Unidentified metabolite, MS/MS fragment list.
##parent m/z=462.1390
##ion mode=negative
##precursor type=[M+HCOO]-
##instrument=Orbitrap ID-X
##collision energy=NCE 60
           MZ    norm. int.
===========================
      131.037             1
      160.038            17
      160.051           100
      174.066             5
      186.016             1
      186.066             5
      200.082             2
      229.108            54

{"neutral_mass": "417.1413", "formula": "C20H18F3N5O2", "smiles": "O=C(Nc1ccc(C(F)(F)F)cc1)N1CCN(c2ccc(-c3ccco3)nn2)CC1"}
